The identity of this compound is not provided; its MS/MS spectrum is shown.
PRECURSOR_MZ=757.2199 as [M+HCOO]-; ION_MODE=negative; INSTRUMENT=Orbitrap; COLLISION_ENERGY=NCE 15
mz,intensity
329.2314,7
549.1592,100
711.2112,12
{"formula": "C32H40O18", "name": "Glucoquiritin apioside", "smiles": "O=C1CC(c2ccc(OC3OC(CO)C(O)C(O)C3OC3OCC(O)(CO)C3O)cc2)Oc2cc(OC3OC(CO)C(O)C(O)C3O)ccc21"}
